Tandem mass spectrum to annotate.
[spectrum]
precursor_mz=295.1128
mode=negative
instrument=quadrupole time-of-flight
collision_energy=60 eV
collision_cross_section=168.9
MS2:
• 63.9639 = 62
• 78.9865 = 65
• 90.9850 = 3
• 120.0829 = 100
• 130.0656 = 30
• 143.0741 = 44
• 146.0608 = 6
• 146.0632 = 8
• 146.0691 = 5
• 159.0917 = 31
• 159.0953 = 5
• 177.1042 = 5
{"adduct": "[M-H]-", "neutral_mass": "296.1195", "fragments": "159.0917 C10H11N2-; 143.0741 C10H9N-; 120.0829 C8H10N-; 78.9865 CH3O2S-; 63.9639 O2S-", "formula": "C14H20N2O3S", "groups": "amide, tertiary amine, benzene ring", "smiles": "Cc1cccc(C)c1NC(=O)CN1CCS(=O)(=O)CC1", "name": "N-(2,6-dimethylphenyl)-2-(1,1-dioxo-1lambda6-thiomorpholin-4-yl)acetamide"}
